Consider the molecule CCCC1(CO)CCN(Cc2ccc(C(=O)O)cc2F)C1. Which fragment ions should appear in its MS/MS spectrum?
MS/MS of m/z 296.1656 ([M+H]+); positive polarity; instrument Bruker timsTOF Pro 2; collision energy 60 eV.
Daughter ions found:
peak_mz:
77.039,95.030,97.045,125.041,153.035
height:
15,7,6,100,15
CCS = 170.6
